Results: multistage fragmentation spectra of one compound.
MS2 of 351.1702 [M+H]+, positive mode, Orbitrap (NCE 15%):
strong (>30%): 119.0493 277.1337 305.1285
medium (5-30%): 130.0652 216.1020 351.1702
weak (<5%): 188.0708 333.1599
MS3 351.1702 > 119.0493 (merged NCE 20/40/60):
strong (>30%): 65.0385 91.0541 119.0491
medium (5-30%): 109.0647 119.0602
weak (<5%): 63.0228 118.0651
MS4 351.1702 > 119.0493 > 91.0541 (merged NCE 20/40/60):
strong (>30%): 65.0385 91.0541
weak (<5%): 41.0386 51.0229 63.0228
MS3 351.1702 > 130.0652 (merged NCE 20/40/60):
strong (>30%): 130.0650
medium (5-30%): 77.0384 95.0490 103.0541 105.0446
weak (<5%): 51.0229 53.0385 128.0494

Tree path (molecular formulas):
C21H23N2O3+ -(C13H16N2O2)-> C8H7O+ -(CO)-> C7H7+
C21H23N2O3+ -(C12H15NO3)-> C9H8N+
Question: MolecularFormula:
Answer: C21H22N2O3
Question: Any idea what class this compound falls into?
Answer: Benzenoids > Benzene and substituted derivatives > Benzoic acids and derivatives
Question: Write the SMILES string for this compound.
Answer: CCOC(=O)C(Cc1c[nH]c2ccccc12)NC(=O)c1ccc(C)cc1
